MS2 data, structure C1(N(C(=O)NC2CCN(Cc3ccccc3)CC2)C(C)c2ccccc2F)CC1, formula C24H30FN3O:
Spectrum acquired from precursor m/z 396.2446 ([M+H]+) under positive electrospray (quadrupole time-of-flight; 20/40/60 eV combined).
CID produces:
77.039:3 91.055:26 103.055:20 123.061:53 174.128:9 217.134:33 396.246:100
Collision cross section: 193.6
